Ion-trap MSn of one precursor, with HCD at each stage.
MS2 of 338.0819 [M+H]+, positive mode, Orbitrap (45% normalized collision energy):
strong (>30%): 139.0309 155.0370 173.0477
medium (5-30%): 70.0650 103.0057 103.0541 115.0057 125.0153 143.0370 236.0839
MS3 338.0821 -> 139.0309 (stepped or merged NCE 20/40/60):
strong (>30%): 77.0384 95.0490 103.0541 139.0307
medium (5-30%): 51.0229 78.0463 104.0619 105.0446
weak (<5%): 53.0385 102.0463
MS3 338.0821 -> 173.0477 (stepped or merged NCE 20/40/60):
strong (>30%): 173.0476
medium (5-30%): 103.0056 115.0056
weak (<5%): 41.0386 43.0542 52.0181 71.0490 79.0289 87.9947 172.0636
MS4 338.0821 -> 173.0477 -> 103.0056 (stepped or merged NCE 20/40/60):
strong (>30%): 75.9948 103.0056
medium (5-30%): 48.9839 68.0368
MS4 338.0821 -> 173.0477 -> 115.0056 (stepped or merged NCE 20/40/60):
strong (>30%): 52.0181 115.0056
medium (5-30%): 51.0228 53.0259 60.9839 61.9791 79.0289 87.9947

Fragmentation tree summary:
C16H18Cl2N3O+ -(C8H10ClN3O)-> C8H8Cl+
Question: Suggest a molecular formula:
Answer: C16H17Cl2N3O
Question: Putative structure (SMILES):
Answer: O=C(CCc1cccc(Cl)c1)N1CC(Cn2cc(Cl)cn2)C1
